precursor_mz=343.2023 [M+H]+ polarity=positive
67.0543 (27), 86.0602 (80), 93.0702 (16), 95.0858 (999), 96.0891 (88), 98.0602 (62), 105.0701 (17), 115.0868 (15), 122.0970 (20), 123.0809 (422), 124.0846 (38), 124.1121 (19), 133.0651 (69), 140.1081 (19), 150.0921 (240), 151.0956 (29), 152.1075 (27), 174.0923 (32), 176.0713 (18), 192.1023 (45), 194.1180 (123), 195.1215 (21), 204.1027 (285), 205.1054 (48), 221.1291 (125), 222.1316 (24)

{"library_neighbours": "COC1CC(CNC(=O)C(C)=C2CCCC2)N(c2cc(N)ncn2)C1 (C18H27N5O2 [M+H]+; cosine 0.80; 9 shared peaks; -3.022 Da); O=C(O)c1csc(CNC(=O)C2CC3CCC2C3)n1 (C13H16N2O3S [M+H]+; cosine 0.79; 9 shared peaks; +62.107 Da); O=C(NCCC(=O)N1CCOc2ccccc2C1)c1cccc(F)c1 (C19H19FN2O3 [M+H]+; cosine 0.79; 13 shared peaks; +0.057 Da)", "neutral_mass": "342.1943", "formula": "C20H26N2O3", "rdbe": "9", "smiles": "O=C(NCCC(=O)N1CCOc2ccccc2C1)C1CC2CCC1C2", "instrument": "Bruker timsTOF Pro 2", "collision_energy": "40 eV", "ccs": "184.4"}
